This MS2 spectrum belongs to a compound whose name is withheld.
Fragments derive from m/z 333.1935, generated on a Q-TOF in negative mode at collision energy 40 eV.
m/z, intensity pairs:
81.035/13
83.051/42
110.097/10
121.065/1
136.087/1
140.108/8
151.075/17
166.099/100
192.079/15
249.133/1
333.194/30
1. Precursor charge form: [M-H]-
2. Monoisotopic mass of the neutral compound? 334.2005
3. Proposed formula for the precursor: C17H25N4O3-
4. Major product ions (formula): 192.079 C9H10N3O2-, 166.099 C8H12N3O-, 151.075 C9H11O2-, 83.051 C5H7O-, 81.035 C5H5O-
5. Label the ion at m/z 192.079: C9H10N3O2-
6. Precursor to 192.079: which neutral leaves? C8H15NO
7. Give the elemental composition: C17H26N4O3
8. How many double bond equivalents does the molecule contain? 7
9. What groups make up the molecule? urea, morpholine, pyrazole
10. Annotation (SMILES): Cn1nc(C2CCCO2)cc1NC(=O)N1CCOC2(CCCC2)C1
